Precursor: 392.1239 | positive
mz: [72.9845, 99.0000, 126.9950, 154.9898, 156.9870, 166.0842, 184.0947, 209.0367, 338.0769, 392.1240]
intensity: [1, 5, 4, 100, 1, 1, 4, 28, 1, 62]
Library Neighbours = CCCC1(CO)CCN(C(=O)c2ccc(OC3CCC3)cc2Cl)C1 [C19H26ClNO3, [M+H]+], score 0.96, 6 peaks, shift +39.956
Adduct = [M+H]+
Formula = C18H21ClF3NO3
Fragments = 209.0367 C11H10ClO2+; 184.0947 C7H13F3NO+; 154.9898 C7H4ClO2+; 126.9950 C6H4ClO+; 99.0000 C5H4Cl+
Smiles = FC(F)(F)C1(O)CCCN(C(=O)c2ccc(OC3CCC3)cc2Cl)CC1
Name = 1-(2-chloro-4-cyclobutoxybenzoyl)-4-(trifluoromethyl)azepan-4-ol
Instrument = Bruker timsTOF Pro 2
Collision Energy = stepped 20/40/60 eV
Ccs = 188.8
